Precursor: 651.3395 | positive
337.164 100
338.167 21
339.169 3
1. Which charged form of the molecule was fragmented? [2M+Na]+
2. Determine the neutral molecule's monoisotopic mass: 314.1743
3. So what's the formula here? C17H22N4O2
4. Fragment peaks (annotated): 337.164 C17H22N4NaO2+
5. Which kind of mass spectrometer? Bruker timsTOF Pro 2
6. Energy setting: 40 eV
7. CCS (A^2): 255.7
